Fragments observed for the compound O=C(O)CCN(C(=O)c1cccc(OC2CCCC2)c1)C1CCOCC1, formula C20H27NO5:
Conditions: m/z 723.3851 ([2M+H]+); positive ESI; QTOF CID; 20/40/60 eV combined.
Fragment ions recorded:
strong (>30%): 362.1969 189.0917
medium (5-30%): 121.0290 114.0916 278.1392
Collision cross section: 268.7
